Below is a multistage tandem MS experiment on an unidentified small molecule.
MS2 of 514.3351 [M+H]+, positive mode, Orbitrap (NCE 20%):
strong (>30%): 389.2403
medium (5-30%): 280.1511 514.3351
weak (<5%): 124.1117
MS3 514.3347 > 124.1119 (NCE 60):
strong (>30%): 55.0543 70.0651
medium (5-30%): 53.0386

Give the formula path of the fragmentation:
C29H42F2N5O+ -(C21H28F2N4O)-> C8H14N+
Provide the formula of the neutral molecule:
C29H41F2N5O
Compound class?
Tropane alkaloids
Output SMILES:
Cc1nnc(C(C)C)n1C1CC2CCC(C1)N2CCC(NC(=O)C1CCC(F)(F)CC1)c1ccccc1
Which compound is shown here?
Maraviroc
